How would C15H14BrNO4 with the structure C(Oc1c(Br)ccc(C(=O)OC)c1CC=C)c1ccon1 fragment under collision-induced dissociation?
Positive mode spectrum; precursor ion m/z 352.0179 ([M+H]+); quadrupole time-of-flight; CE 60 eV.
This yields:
mass	82.0295	102.0477	103.0548	115.0552	131.0502	144.0580	145.0655	156.0815	160.0521	167.0749	170.0612	173.0476	184.0765	194.9445	208.9605	211.9480	222.9401	226.9360	239.9425	254.9659
rel. int.	13	15	31	67	100	31	17	14	15	15	17	13	26	15	38	54	33	14	14	38
